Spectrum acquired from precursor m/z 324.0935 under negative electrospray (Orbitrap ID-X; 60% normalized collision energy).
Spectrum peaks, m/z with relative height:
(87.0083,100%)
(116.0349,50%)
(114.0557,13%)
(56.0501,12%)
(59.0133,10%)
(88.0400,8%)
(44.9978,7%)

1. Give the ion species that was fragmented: [M-H]-
2. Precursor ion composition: C11H18NO10-
3. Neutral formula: C11H19NO10
4. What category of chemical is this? Organic oxygen compounds > Organooxygen compounds > Carbohydrates and carbohydrate conjugates
5. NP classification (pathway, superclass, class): Carbohydrates > Aminosugars and aminoglycosides
6. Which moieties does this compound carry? carboxylic acid; amide; alcohol
7. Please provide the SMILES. OC1(C(=O)O)CC(O)C(NC(=O)CO)C(C(O)C(O)CO)O1
8. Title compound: 3,5-Dideoxy-5-((Hydroxyacetyl)amino)-D-glycero-D-galacto-2-nonulosonic Acid
